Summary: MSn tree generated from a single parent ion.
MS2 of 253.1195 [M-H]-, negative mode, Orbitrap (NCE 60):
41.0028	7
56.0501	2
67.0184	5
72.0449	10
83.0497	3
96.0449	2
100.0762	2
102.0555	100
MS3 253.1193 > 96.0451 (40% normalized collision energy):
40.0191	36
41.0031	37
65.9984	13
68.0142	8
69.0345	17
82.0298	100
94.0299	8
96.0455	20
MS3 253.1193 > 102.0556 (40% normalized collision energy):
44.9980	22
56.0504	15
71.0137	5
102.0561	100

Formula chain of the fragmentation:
C12H17N2O4- -(C7H11NO3)-> C5H6NO-
C12H17N2O4- -(C8H9NO2)-> C4H8NO2-
formula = C12H18N2O4
smiles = Cc1noc(C)c1CCC(=O)N(C)C(C)C(=O)O
